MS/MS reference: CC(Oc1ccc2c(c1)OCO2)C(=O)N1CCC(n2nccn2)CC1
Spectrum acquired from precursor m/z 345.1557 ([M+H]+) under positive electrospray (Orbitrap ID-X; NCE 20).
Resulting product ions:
+++ [> 30 %]: 153.1134,165.0546,208.1319,345.1555
++ [5–30 %]: 82.0650,83.0728,84.0806,138.0913,139.0991,163.0389,179.1293,193.0495,207.1242
+ [≤ 5 %]: 125.0708,135.0440,138.0310,151.0977,152.1056,179.1158,276.1239
